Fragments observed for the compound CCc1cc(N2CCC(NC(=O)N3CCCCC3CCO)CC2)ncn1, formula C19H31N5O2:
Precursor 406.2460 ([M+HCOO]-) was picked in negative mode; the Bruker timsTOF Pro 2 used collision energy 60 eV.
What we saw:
205.148 (14) = C11H17N4- | 188.119 (6) = C11H14N3- | 126.092 (100) = C7H12NO- | 122.072 (81) = C6H8N3- | 96.081 (30) = C6H10N- | 96.045 (3) = C5H6NO- | 80.012 (2)
CCS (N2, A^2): 205.9
